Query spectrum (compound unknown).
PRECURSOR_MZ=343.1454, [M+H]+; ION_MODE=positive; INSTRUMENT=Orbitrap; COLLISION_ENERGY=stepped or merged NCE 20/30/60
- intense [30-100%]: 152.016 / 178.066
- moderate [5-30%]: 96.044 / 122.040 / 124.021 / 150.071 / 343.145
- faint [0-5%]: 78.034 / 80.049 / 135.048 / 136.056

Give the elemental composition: C19H19FN2O3. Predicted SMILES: Cc1ccccc1OCC(=O)NC1CC(=O)N(c2ccc(F)cc2)C1.
